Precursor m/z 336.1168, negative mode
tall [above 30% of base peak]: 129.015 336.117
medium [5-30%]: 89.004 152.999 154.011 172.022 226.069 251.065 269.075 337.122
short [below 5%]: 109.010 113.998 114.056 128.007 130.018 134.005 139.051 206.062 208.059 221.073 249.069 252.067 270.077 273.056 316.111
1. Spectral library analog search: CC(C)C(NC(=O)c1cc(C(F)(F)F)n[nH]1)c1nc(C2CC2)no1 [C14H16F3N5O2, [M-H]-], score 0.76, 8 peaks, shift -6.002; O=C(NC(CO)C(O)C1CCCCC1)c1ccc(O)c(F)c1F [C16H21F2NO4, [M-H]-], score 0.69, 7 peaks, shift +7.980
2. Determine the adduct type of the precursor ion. [M-H]-
3. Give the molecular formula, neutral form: C16H17F2N3O3
4. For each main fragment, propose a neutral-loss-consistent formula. 226.069 C11H10F2NO2-, 172.022 C7H4F2NO2-, 154.011 C7H2F2NO-, 129.015 C6H3F2O-, 89.004 C6HO-
5. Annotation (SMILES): CC(C)C(NC(=O)c1c(O)cc(F)cc1F)c1nc(C2CC2)no1
6. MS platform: Bruker timsTOF Pro 2
7. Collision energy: 20/40/60 eV combined
8. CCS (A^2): 180.9
